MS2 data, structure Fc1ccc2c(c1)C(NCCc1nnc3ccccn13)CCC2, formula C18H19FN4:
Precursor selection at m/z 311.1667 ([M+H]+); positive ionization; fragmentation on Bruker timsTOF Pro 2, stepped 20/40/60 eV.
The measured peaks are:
93.045:134 94.053:171 107.061:44 109.045:407[C7H6F+] 133.065:39[C7H7N3+] 134.072:445[C7H8N3+] 146.072:303[C8H8N3+] 147.061:29[C10H8F+] 149.077:520[C10H10F+] 163.098:999[C8H11N4+] 311.167:26[C18H20FN4+]
CCS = 237.7
